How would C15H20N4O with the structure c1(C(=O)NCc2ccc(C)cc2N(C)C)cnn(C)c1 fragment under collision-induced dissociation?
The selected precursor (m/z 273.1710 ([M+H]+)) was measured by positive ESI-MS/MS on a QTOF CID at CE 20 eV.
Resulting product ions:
148.113 <100>[C10H14N+]  136.113 <36>[C9H14N+]  109.040 <10>[C5H5N2O+]  273.172 <7>[C15H21N4O+]
